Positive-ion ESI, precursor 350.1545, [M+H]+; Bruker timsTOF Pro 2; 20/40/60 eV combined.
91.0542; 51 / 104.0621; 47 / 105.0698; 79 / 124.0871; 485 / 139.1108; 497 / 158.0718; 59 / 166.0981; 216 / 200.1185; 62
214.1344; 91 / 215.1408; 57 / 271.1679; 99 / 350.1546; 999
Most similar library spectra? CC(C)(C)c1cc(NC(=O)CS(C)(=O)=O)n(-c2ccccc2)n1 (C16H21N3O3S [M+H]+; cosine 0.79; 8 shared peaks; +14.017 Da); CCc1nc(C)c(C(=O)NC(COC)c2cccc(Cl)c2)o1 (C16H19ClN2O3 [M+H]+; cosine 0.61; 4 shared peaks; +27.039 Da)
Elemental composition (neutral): C17H23N3O3S
SMILES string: CC(C(=O)Nc1cc(C(C)(C)C)nn1-c1ccccc1)S(C)(=O)=O
Chemical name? N-(3-tert-butyl-1-phenyl-1H-pyrazol-5-yl)-2-methanesulfonylpropanamide
